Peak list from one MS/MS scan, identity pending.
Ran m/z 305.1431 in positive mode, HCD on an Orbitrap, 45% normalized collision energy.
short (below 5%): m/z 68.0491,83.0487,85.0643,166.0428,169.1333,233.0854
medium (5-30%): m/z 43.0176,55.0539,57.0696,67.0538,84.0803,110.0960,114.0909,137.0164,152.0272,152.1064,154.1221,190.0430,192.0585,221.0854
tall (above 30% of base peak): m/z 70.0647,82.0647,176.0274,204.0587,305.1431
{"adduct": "[M+H]+", "neutral_mass": "304.1358", "diagnostic_ions": "70.0647 = pyrrolinium (proline/pyrrolidine immonium)", "formula": "C15H20N4OS", "groups": "tertiary amine, aniline nitrogen, pyrrolidine, thiophene, pyrimidine", "smiles": "c1nc(NC2CCN(C3CCOCC3)C2)c2sccc2n1"}
